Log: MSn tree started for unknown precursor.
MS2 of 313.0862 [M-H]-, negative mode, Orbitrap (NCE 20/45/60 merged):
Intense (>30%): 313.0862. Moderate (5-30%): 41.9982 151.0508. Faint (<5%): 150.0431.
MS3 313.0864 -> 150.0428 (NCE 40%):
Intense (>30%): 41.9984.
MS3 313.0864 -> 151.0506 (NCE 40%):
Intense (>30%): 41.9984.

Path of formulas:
C13H17N2O5S- -(C6H11O3S)-> C7H6N2O2-
C13H17N2O5S- -(C6H10O3S)-> C7H7N2O2-
Give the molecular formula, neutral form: C13H18N2O5S
Proposed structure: Cn1cc(C(=O)NS(=O)(=O)CC2CCCCO2)ccc1=O
Putative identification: 1-methyl-N-[(oxan-2-yl)methanesulfonyl]-6-oxo-1,6-dihydropyridine-3-carboxamide
